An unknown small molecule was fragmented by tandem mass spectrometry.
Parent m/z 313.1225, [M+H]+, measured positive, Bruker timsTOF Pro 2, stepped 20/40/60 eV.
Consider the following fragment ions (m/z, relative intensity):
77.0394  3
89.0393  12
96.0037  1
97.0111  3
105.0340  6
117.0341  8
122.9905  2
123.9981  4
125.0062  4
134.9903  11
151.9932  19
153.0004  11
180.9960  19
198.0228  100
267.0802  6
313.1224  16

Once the [M+H]+ adduct is accounted for, M = 313.1225 - 1.0073 = 312.1152 Da.
Candidates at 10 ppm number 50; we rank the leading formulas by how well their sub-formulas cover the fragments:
C14H20N2O4S +2.7 ppm, 100%
C9H21ClN6O2S +5.4 ppm, 78%
C13H18FN4O2P +0.3 ppm, 74%
On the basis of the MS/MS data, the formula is C14H20N2O4S (+2.7 ppm; 6 rings and double bonds).
Reading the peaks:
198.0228 C8H8NO3S+, loss of C6H13NO
180.9960 C8H5O3S+, loss of C6H16N2O
153.0004 C7H5O2S+, loss of C7H16N2O2
151.9932 C7H4O2S+, loss of C7H17N2O2
134.9903 C7H3OS+, loss of C7H18N2O3
117.0341 C8H5O+, loss of C6H16N2O3S
89.0393 C7H5+, loss of C7H16N2O4S
Bond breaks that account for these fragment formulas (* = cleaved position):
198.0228 *C(=O)c1cc(C)ccc1S(N)(=O)=O
180.9960 *C(=O)c1cc(C)ccc1S(*)(=O)=O
153.0004 *c1cc(C)ccc1S(*)(=O)=O
151.9932 *c1cc(C)ccc1S(*)(=O)=O
Formula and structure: C14H20N2O4S; CCOC1CC(NC(=O)c2cc(C)ccc2S(N)(=O)=O)C1
Isomeric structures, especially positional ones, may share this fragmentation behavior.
